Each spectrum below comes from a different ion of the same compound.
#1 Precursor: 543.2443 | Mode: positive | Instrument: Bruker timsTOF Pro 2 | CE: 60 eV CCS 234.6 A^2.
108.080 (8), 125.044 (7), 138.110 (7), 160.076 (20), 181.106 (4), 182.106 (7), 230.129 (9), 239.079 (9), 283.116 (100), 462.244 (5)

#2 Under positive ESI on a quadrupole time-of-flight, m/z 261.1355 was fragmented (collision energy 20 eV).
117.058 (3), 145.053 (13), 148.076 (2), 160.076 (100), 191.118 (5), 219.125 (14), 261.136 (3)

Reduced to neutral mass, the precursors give 260.1275 from 543.2443 as [2M+Na]+; 260.1282 from 261.1355 as [M+H]+.
- What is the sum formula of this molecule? C13H16N4O2
- Peak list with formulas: from the [M+H]+ precursor, 219.125 C11H15N4O+
- Write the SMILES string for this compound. COc1ccc(-n2cc(CN(C)C(C)=O)nn2)cc1
